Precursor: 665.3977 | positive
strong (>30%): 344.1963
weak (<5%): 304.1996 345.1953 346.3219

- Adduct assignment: [2M+Na]+
- Calculate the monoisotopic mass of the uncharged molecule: 321.2052
- Based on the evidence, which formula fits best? C17H27N3O3
- Does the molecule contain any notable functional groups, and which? amide; alcohol; methoxy; pyrrolidine; pyrazole
- Name: 2-{1-[1-(2-methoxyethyl)-1H-pyrazole-3-carbonyl]pyrrolidin-2-yl}cyclohexan-1-ol
- Can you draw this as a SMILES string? COCCn1ccc(C(=O)N2CCCC2C2CCCCC2O)n1
- Instrument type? Bruker timsTOF Pro 2
- CE: stepped 20/40/60 eV
- CCS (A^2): 246.6
